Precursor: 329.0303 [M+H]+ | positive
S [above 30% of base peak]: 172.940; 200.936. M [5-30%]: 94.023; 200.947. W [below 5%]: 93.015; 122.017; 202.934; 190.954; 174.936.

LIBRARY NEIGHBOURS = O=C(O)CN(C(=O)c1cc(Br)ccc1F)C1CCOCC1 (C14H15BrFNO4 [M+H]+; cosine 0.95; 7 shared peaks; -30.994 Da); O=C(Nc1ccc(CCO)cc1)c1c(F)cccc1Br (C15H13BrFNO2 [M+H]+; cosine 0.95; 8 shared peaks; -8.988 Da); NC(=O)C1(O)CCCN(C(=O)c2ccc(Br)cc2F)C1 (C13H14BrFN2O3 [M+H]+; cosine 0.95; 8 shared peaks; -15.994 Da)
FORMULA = C13H14BrFN2O2
SMILES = CC1CN(C(=O)c2cc(Br)ccc2F)CC1C(N)=O
NAME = (3S,4S)-1-(5-bromo-2-fluorobenzoyl)-4-methylpyrrolidine-3-carboxamide
INSTRUMENT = Bruker timsTOF Pro 2
COLLISION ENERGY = 60 eV
CCS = 163.2
